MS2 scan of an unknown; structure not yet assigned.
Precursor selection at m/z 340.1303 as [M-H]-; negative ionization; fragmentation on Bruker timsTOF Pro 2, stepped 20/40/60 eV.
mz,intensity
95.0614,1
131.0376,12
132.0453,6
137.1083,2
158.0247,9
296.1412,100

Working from [M-H]-: M = 340.1303 + 1.0073 = 341.1376 Da.
Candidates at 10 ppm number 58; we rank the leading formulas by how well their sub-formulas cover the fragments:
C18H19N3O4 +0.1 ppm, 100%
C11H19N9O2S -2.0 ppm, 100%
C13H20ClN7O2 +2.6 ppm, 100%
C12H20N7O3P +3.1 ppm, 100%
C15H20FN3O5 -3.3 ppm, 100%
Result: C18H19N3O4 (+0.1 ppm, RDBE 11). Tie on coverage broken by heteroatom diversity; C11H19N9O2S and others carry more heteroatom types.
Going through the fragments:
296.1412 C17H18N3O2-, loss of carbon dioxide (CO2)
158.0247 C9H4NO2-, loss of C9H14N2O2
132.0453 C8H6NO-, loss of C10H12N2O3
131.0376 C8H5NO-, loss of C10H13N2O3
The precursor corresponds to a C18H19N3O4 species with structure CCCn1nc(C)c(C(=O)Nc2ccc3oc(C(=O)O)cc3c2)c1C.
